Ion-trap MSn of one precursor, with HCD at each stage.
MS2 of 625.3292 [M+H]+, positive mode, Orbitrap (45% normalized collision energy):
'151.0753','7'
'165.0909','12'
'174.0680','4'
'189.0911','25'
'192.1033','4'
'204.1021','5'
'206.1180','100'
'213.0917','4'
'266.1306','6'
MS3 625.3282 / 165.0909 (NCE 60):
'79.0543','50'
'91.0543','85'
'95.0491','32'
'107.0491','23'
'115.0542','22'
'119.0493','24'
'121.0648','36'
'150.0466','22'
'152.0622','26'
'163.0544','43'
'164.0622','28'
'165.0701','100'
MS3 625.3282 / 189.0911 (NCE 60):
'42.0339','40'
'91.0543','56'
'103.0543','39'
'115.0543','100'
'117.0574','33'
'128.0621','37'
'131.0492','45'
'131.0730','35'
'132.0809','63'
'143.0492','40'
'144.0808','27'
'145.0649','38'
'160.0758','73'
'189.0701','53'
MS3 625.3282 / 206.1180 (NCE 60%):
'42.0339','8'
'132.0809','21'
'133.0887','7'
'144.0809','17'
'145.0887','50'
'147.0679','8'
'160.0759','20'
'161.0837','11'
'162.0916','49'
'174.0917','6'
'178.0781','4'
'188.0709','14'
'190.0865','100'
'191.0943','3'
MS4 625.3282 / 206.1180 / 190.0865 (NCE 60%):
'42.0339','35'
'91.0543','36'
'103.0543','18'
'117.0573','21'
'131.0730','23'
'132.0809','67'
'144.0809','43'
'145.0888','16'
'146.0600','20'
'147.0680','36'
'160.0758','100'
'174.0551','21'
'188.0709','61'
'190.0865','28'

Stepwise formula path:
C38H45N2O6+, minus C28H32N2O4 gives C10H13O2+
C38H45N2O6+, minus C26H32N2O4 gives C12H13O2+
C38H45N2O6+, minus C26H29NO4 gives C12H16NO2+, minus CH4 gives C11H12NO2+
Anyone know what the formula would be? C38H44N2O6. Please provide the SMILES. COc1cc2c(cc1OC)C(Cc1ccc(Oc3cc(CC4c5cc(OC)c(OC)cc5CCN4C)ccc3O)cc1)N(C)CC2. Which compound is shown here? Dauricine. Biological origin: Menispermum dauricum, Menispermum canadense.
